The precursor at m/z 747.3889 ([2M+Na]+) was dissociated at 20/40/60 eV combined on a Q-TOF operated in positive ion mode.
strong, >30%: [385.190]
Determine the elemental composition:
C20H27FN2O3
